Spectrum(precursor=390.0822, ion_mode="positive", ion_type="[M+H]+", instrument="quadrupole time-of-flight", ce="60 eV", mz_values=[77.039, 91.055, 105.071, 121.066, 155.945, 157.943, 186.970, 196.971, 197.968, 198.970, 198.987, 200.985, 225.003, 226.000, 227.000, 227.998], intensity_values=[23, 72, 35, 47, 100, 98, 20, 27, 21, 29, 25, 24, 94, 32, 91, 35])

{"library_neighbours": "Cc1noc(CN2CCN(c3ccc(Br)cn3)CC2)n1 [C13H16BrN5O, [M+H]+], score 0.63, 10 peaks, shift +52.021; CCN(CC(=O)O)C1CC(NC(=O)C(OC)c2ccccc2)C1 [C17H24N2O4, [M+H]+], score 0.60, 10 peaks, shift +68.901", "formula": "C18H20BrN3O2", "fragments": "226.000 C8H9BrN3+; 225.003 C9H10BrN2+; 198.987 C7H8BrN2+; 196.971 C7H6BrN2+; 155.945 C5H3BrN+; 121.066 C8H9O+; 105.071 C8H9+; 91.055 C7H7+", "name": "1-[4-(5-bromopyridin-2-yl)piperazin-1-yl]-2-methoxy-2-phenylethan-1-one", "smiles": "COC(C(=O)N1CCN(c2ccc(Br)cn2)CC1)c1ccccc1"}
